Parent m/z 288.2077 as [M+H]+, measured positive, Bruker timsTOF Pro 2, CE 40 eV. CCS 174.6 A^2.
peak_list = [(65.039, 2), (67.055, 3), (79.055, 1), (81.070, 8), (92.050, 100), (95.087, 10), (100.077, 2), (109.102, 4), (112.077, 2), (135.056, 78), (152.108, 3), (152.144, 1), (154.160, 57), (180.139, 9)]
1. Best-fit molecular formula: C17H25N3O
2. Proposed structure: O=C(NCc1ccccn1)N1CCC2(CCCCC2)CC1
